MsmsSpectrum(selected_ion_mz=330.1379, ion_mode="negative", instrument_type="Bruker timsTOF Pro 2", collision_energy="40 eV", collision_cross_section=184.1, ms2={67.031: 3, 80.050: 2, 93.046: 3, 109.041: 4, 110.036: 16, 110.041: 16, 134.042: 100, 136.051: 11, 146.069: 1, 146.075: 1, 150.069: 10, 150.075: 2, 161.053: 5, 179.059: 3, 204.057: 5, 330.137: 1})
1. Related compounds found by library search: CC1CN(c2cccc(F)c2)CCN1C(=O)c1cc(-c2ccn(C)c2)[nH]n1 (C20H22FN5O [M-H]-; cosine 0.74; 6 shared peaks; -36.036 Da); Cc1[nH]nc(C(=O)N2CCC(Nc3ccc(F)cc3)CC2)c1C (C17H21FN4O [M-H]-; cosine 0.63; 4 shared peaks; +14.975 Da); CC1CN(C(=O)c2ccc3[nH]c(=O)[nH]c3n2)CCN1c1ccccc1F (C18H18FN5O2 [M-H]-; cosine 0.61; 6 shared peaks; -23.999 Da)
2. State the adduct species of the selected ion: [M-H]-
3. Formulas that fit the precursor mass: C13H19F2N5O3 (-1.3 ppm), C8H20ClF2N9O (+1.3 ppm), C16H18FN5O2 (+2.2 ppm), C13H22FN5O2S (-8.0 ppm), C14H17F4N5 (+9.6 ppm); 46 CHNOPSFCl formulas within 10 ppm
4. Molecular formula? C16H18FN5O2
5. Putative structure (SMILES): c1c(F)cccc1N1CCN(C(=O)c2cc(C(N)=O)[nH]n2)C(C)C1
